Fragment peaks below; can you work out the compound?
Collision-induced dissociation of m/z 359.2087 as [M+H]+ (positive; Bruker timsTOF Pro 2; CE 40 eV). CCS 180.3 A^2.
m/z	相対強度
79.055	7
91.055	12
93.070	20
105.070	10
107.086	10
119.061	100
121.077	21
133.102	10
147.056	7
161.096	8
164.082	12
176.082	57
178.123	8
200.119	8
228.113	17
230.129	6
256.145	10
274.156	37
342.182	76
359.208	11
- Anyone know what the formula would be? C19H26N4O3
- Name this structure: (2R,3R)-2-{[1-(2-cyclopropylpyrimidine-4-carbonyl)piperidin-4-yl]methyl}oxolane-3-carboxamide
- Resolved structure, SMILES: NC(=O)C1CCOC1CC1CCN(C(=O)c2ccnc(C3CC3)n2)CC1
